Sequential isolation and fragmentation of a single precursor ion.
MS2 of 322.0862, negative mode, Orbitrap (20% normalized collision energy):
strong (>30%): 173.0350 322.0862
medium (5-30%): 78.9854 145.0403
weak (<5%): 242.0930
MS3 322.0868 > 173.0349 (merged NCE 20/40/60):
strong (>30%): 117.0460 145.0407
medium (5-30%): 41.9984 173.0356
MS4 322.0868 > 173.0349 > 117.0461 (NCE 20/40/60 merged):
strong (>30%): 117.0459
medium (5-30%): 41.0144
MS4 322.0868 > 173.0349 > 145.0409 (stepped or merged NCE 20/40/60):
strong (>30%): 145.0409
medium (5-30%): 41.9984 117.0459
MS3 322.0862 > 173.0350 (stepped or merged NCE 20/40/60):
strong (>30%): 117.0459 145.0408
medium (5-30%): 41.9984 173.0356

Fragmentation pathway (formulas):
C14H16N3O4S- -(C5H11NO2S)-> C9H5N2O2- -(C2O2)-> C7H5N2-
C14H16N3O4S- -(C5H11NO2S)-> C9H5N2O2- -(CO)-> C8H5N2O-
Which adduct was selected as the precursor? [M-H]-. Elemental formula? C14H17N3O4S. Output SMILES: CS(=O)(=O)C1CCN(C(=O)Cn2c(=O)[nH]c3ccccc32)C1.
